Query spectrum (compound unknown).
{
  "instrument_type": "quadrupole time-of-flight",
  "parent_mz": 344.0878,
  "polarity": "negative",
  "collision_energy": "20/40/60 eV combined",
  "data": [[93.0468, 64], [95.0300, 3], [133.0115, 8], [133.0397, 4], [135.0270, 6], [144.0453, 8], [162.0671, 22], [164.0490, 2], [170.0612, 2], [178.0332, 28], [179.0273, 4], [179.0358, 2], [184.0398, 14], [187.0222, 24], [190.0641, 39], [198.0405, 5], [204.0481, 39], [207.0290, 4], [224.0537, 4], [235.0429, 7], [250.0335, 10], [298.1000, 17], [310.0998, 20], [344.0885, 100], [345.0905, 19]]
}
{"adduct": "[M-H]-", "formula": "C17H16FN3O2S", "smiles": "O=C(Nc1ccccn1)C1CSC(Cc2ccccc2F)C(=O)N1"}
